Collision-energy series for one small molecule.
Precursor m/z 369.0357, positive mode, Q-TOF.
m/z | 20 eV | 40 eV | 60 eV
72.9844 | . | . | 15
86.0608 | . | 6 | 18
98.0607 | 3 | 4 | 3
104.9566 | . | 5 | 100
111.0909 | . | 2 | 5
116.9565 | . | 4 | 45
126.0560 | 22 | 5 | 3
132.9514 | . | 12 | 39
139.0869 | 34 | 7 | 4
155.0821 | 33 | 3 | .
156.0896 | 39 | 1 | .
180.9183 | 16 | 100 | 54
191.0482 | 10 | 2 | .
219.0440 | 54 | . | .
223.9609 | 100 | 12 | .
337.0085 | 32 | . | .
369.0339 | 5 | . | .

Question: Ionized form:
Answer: [M+H]+
Question: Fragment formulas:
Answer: 337.0085 C11H14ClN2O4S2+; 223.9609 C6H7ClNO2S2+; 219.0440 C7H11N2O4S+; 180.9183 C4H2ClO2S2+; 156.0896 C7H12N2O2+; 155.0821 C7H11N2O2+; 139.0869 C7H11N2O+; 126.0560 C6H8NO2+
Question: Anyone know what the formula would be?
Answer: C12H17ClN2O5S2
Question: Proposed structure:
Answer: COC(=O)CCCNC(=O)CN(C)S(=O)(=O)c1ccc(Cl)s1
Question: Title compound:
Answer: methyl 4-[2-(N-methyl-5-chlorothiophene-2-sulfonamido)acetamido]butanoate
